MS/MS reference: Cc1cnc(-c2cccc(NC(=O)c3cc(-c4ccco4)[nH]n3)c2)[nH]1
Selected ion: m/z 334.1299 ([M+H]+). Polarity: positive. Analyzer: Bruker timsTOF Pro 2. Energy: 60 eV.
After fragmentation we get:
strong (>30%): 77.0385 [C6H5+] 105.0337 [C7H5O+] 106.0290 119.0607 [C7H7N2+] 161.0351 [C8H5N2O2+] 174.1030 [C10H12N3+] 200.0825 [C11H10N3O+]
medium (5-30%): 78.0336
CCS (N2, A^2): 188.0
